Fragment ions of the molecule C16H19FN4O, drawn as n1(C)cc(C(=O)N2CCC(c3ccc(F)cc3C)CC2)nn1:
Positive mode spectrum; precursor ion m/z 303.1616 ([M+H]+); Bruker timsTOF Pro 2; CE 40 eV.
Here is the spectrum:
picco 123.061: 100
picco 84.045: 68
picco 149.077: 5
picco 103.055: 5
picco 147.061: 3
picco 96.068: 3
picco 111.092: 3
picco 82.029: 2
picco 77.039: 2
picco 83.061: 2
CCS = 174.9
